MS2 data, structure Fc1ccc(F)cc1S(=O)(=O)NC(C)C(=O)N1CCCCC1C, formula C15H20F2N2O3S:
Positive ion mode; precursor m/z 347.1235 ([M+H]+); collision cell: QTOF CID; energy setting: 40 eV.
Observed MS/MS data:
strong (>30%): 220.0242 [C8H8F2NO2S+] 176.9824 [C6H3F2O2S+]
medium (5-30%): 141.0265 129.0153 113.0205 [C6H3F2+] 100.1127 [C6H14N+]
weak (<5%): 222.0214 178.9784 126.1283 [C8H16N+] 98.0970 [C6H12N+] 83.0858 [C6H11+]
CCS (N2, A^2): 173.3
